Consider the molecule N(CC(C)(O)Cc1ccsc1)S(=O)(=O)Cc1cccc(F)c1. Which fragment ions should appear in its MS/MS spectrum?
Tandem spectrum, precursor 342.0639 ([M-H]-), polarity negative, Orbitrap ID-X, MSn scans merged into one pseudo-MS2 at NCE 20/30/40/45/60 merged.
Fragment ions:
61.9705 [9] [NOS-] 63.9623 [41] [O2S-] 64.9702 [7] [HO2S-]
78.9733 [100] [HNO2S-] 89.0396 [6] [C7H5-] 109.0459 [60] [C7H6F-]
173.0076 [10] [C7H6FO2S-] 188.0186 [45] [C7H7FNO2S-]
